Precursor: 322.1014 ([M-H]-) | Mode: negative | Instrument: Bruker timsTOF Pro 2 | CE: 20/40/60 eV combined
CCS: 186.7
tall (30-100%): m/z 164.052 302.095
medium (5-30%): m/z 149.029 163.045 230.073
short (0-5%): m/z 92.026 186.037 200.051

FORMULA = C15H15F2N3O3
SMILES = c1(C(=O)OCC)cc(NC(=O)C(C)c2c(F)cccc2F)[nH]n1
NAME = ethyl 5-[2-(2,6-difluorophenyl)propanamido]-1H-pyrazole-3-carboxylate
